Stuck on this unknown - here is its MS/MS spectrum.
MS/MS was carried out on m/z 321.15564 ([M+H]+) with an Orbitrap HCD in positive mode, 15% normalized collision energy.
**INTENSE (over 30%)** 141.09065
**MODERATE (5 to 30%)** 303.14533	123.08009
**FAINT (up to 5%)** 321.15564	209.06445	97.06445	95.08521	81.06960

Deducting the [M+H]+ adduct from the precursor gives 321.15564 - 1.0073 = 320.1484 Da.
For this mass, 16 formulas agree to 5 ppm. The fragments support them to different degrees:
C15H20N4O4 -0.3 ppm, 99%
C15H28O3S2 +1.2 ppm, 99%
C14H24O8 +3.9 ppm, 99%
Explained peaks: C15H20N4O4 ties C14H24O8. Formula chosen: C15H20N4O4 (-0.3 ppm, RDBE 8).
Assign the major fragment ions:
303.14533 C15H19N4O3+, loss of water (H2O)
141.09065 C8H13O2+, loss of C7H8N4O2
123.08009 C8H11O+, loss of C7H10N4O3
95.08521 C7H11+, loss of C8H10N4O4
Cleaved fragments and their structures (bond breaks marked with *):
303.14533 *CCCCC(*)CCC(=O)OCc1nc2c(cnn2C)c(=O)[nH]1
141.09065 *C(=O)CCC1CCCCO1
Candidate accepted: n1(C)ncc2c(=O)[nH]c(COC(=O)CCC3CCCCO3)nc21, C15H20N4O4.
